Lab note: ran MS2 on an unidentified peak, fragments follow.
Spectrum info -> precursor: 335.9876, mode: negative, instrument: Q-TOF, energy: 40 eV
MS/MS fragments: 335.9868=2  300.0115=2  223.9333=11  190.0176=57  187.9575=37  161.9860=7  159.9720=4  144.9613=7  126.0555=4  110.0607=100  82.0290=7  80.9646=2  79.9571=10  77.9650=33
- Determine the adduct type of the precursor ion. [M-H]-
- What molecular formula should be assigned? C12H13Cl2NO4S
- Connectivity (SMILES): O=S(=O)(NC1CCC(C(=O)O)C1)c1c(Cl)cccc1Cl
